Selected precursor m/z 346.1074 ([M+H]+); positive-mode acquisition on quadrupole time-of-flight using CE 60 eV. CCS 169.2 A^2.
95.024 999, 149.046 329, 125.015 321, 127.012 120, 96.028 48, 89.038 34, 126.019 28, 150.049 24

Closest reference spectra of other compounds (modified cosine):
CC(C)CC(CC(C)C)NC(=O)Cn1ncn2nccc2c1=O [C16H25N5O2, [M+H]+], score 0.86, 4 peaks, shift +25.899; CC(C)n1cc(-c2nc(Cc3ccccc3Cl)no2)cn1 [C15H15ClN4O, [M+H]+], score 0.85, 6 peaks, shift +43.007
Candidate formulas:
C16H16ClN5O2 (+2.5 ppm), C14H12FN7O3 (+4.5 ppm), C19H20FNS2 (-5.8 ppm), C12H18F3NO7 (-9.9 ppm); 79 CHNOPSFCl formulas within 10 ppm
Formula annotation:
C16H16ClN5O2
Interpreted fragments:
149.046 C6H5N4O+, 125.015 C7H6Cl+, 89.038 C7H5+
Proposed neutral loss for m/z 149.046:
C10H12ClNO
Indicative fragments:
125.015 = chlorobenzyl
Structure, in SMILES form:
CC(Cc1cccc(Cl)c1)NC(=O)Cn1ncn2nccc2c1=O
